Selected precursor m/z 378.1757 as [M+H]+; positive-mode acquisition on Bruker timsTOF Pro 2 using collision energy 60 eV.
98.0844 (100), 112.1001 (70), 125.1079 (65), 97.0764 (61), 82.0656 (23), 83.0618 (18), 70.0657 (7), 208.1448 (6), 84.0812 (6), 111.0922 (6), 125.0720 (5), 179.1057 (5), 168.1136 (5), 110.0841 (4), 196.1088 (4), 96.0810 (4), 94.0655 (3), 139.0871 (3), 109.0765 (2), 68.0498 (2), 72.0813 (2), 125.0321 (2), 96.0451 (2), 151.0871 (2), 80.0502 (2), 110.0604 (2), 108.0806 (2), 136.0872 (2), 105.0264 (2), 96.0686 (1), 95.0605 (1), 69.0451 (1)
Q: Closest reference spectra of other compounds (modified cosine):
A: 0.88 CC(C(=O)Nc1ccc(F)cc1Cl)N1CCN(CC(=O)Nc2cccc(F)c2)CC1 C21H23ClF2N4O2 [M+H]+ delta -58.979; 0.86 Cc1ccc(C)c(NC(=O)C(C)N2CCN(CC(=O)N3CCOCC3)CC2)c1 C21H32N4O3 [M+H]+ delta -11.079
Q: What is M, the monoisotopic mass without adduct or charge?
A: 377.1675
Q: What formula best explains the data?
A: C15H22F3N5O3
Q: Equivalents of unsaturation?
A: 6
Q: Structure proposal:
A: Cc1cc(CN2CCN(C(C)C(=O)NC(=O)NCC(F)(F)F)CC2)no1
